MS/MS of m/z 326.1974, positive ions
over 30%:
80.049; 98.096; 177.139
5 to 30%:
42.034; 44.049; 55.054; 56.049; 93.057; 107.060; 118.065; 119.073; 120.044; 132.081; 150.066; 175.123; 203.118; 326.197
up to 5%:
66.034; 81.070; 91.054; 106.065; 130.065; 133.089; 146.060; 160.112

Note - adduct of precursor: [M+H]+. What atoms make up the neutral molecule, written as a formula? C18H23N5O. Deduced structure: Cc1nccc(CNC(=O)N2CCCCCC2c2ccncc2)n1. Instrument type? Orbitrap ID-X, MSn scans merged into one pseudo-MS2. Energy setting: merged NCE 15/20/30/40/60.
